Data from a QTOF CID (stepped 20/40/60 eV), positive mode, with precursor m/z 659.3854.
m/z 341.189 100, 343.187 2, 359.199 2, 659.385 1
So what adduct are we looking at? [2M+Na]+
Formula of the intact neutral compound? C15H30N2O3S
Proposed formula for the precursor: C30H60N4NaO6S2+
Unsaturation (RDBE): 2
